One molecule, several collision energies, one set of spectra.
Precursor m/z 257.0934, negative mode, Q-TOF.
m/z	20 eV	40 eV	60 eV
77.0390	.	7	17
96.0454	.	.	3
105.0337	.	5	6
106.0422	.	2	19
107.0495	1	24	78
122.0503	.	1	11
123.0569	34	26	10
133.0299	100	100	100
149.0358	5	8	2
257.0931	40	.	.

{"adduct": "[M-H]-", "fragments": "133.0299 C8H5O2-; 123.0569 C6H7N2O-; 107.0495 C7H7O-; 106.0422 C7H6O-; 77.0390 C6H5-", "formula": "C14H14N2O3", "smiles": "Cc1cc(NC(=O)Cc2ccccc2O)c[nH]c1=O"}
